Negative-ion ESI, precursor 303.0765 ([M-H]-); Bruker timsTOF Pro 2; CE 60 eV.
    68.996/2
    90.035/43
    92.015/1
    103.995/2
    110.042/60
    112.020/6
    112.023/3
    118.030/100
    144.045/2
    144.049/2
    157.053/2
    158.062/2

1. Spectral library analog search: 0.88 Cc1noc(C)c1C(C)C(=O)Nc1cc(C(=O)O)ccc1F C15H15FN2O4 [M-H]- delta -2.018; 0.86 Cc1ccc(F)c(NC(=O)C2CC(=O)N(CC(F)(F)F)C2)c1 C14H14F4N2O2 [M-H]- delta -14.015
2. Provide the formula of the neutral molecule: C13H12F4N2O2
3. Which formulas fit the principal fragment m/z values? 118.030 C7H4NO-, 110.042 C6H5FN-, 90.035 C6H4N-
4. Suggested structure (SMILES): O=C(Nc1ccccc1F)C1CC(=O)N(CC(F)(F)F)C1
